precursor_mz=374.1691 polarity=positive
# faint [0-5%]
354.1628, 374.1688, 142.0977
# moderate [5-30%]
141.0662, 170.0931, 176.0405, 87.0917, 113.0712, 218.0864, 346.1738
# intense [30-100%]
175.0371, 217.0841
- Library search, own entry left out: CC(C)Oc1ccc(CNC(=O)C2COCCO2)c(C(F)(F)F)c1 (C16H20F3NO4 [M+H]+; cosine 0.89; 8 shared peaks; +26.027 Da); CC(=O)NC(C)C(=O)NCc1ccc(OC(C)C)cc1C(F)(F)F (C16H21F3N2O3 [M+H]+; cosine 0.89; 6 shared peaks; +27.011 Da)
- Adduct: [M+H]+
- Monoisotopic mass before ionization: 373.1613
- Formula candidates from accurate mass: C12H28N3O8P (+1.1 ppm), C17H22F3N3O3 (+1.3 ppm), C12H26ClF2N7S (-2.3 ppm); 75 CHNOPSFCl formulas within 10 ppm
- what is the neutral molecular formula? C17H22F3N3O3
- Best-matching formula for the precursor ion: C17H23F3N3O3+
- Anyone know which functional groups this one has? lactam, urea, benzene ring, piperazine, trifluoromethyl
- Canonical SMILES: N(Cc1ccc(OC(C)C)cc1C(F)(F)F)C(=O)N1CCNC(=O)C1C
- Instrument: Bruker timsTOF Pro 2
- CE: 20 eV
- Collision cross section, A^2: 188.1
